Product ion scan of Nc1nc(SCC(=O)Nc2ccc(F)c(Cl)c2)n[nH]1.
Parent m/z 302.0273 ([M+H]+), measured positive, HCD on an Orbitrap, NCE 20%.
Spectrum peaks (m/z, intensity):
* 117.0228|22 [C2H5N4S+]
* 129.0228|339 [C3H5N4S+]
* 157.0177|999 [C4H5N4OS+]
* 284.0168|27 [C10H8ClFN5S+]
* 302.0272|156 [C10H10ClFN5OS+]
